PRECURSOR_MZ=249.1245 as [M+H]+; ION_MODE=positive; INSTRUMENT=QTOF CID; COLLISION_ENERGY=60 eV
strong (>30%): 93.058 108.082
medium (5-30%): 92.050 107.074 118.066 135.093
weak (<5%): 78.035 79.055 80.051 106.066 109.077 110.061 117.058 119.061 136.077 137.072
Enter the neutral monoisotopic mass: 248.1161. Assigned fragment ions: 135.093 C8H11N2+; 106.066 C7H8N+; 93.058 C6H7N+; 92.050 C6H6N+; 78.035 C5H4N+. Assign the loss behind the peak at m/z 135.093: C5H6O3. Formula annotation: C13H16N2O3. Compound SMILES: c1(C(=O)NC2CC(CC(=O)O)C2)ccnc(C)c1.
